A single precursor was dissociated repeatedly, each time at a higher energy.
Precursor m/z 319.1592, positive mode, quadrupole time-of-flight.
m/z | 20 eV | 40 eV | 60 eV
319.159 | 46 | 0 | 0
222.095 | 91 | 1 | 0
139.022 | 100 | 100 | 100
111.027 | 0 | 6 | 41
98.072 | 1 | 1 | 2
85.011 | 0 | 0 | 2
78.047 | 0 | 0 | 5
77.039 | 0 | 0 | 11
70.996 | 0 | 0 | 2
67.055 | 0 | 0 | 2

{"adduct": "[M+H]+", "formula": "C16H22N4OS", "smiles": "Cc1nc(C)nn1C1CCCN(C(=O)c2cc(C)sc2C)C1", "name": "3-(3,5-dimethyl-1H-1,2,4-triazol-1-yl)-1-(2,5-dimethylthiophene-3-carbonyl)piperidine"}
